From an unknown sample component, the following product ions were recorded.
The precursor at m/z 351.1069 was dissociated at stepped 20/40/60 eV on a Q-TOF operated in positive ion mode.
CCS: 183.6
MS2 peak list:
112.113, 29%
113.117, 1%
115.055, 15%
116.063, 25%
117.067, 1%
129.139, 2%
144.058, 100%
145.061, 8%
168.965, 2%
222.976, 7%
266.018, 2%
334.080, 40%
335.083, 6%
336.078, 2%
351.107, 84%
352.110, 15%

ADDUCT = [M+H]+
NEUTRAL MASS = 350.0994
PRECURSOR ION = C17H24BrN2O+
FRAGMENTS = 334.080 C17H21BrNO+; 144.058 C10H8O+; 112.113 C7H14N+
NEUTRAL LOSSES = H3N (ammonia) to 334.080
FORMULA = C17H23BrN2O
RDBE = 7
GROUPS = amide, primary amine, benzene ring, piperidine, aryl bromide
SMILES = CC(N)C1CCCN(C(=O)C2CC2c2ccc(Br)cc2)C1
